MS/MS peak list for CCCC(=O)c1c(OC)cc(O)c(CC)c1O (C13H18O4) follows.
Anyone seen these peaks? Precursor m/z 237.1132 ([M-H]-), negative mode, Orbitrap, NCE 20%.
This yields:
m/z: 167.071 h: 2.5
m/z: 207.066 h: 8.0
m/z: 222.089 h: 9.8
m/z: 237.112 h: 100.0
